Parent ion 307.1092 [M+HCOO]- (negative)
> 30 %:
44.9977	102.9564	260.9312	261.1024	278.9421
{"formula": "C17H14N2O", "fragments": "261.1024 C17H13N2O-", "neutral_losses": "CH2O2 (formic acid from the adduct) to 261.1024", "smiles": "c12ccc(C(=O)NCc3ccccc3)cc1cccn2", "name": "N-benzylquinoline-6-carboxamide", "instrument": "Orbitrap ID-X", "collision_energy": "15% (normalized)"}
